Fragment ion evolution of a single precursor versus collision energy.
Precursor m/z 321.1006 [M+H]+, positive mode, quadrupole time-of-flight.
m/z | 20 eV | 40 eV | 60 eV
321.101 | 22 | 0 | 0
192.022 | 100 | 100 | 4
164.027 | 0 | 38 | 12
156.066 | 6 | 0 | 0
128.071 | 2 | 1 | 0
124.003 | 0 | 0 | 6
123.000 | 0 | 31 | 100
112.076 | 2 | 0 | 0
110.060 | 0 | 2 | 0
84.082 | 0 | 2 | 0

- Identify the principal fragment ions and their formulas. 192.022 C10H7ClNO+, 164.027 C9H7ClN+
- Formula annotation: C16H17ClN2O3
- Structure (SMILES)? Cn1c(C(=O)N2CCC(C(=O)O)CC2)c(Cl)c2ccccc21
